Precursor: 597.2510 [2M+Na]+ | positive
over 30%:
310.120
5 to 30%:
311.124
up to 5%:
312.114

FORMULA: C12H21N3O3S
FRAGMENTS: 310.120 C12H21N3NaO3S+
RDBE: 4
INSTRUMENT: Bruker timsTOF Pro 2
COLLISION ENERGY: stepped 20/40/60 eV
CCS: 238.3
